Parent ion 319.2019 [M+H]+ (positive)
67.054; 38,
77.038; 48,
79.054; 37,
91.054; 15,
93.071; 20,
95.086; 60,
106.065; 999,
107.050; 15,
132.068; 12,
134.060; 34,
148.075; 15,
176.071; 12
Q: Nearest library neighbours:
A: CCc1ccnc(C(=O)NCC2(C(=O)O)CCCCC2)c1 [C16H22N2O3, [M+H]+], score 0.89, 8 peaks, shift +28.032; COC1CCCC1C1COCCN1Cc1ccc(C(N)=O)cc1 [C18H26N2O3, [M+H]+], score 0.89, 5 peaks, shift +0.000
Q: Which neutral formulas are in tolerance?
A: C18H26N2O3 (+0.9 ppm), C15H27FN2O4 (-2.7 ppm), C16H25F3N2O (+8.6 ppm); 17 CHNOPSFCl formulas within 10 ppm
Q: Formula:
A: C18H26N2O3
Q: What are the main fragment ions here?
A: 106.065 C7H8N+, 95.086 C7H11+, 77.038 C6H5+
Q: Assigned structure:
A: CC(=O)Nc1ccc(CC(=O)N(C)C2CCC(CO)CC2)cc1
Q: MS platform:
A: Bruker timsTOF Pro 2
Q: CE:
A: 60 eV
Q: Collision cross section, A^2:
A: 185.9
